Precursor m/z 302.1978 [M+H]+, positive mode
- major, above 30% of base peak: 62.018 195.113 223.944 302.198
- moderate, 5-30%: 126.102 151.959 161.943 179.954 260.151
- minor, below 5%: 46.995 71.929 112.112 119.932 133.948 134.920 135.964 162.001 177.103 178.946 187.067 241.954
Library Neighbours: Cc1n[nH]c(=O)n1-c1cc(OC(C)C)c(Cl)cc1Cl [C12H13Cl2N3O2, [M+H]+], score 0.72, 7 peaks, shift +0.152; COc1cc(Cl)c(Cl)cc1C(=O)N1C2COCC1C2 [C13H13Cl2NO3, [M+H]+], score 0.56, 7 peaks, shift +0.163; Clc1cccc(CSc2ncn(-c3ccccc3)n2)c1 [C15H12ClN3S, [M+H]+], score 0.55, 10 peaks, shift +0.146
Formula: C16H23N5O
Instrument: Orbitrap ID-X
Collision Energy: 20% (normalized)
